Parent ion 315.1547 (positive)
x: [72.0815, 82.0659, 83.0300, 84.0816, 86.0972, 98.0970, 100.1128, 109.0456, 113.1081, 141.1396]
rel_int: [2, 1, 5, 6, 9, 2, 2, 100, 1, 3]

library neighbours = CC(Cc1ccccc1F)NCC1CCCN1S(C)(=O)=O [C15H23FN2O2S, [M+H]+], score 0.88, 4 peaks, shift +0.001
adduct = [M+H]+
formula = C15H23FN2O2S
fragments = 109.0456 C7H6F+; 86.0972 C5H12N+; 84.0816 C5H10N+
smiles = CCN1CCCN(S(=O)(=O)Cc2cccc(F)c2)C(C)C1
instrument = Bruker timsTOF Pro 2
collision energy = 40 eV
